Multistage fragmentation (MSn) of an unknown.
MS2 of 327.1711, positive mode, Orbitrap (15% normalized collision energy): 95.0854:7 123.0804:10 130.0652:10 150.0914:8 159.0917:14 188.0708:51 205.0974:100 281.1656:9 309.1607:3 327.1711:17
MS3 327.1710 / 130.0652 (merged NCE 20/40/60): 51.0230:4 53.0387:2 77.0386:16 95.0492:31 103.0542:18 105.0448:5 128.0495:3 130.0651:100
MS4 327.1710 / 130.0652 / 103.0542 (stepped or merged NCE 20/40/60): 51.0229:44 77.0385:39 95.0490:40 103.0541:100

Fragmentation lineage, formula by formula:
C19H23N2O3+, minus C10H15NO3 gives C9H8N+, minus CHN gives C8H7+
- Precursor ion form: [M+H]+
- Assigned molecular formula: C19H22N2O3
- What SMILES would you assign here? O=C(CC1=CCCCC1)NC(Cc1c[nH]c2ccccc12)C(=O)O
